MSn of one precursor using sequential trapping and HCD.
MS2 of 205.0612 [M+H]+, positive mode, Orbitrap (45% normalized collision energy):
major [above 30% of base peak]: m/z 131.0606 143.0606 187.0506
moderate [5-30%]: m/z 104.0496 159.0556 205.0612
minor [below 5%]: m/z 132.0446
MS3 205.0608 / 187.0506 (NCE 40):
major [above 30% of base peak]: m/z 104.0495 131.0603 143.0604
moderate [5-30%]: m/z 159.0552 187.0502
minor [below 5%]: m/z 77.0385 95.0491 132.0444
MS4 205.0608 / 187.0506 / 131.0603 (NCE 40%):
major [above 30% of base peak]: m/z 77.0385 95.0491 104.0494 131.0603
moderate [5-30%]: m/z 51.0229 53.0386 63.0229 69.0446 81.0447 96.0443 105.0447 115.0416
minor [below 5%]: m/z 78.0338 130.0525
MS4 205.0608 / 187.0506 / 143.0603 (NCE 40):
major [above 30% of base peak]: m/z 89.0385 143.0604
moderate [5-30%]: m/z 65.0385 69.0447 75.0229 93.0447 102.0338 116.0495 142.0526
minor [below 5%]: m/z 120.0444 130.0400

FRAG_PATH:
C10H9N2O3+, minus H2O gives C10H7N2O2+, minus C2O2 gives C8H7N2+
C10H9N2O3+, minus H2O gives C10H7N2O2+, minus CO2 gives C9H7N2+
Molecular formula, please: C10H8N2O3. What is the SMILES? O=C(O)c1cc(-n2ccnc2)ccc1O.
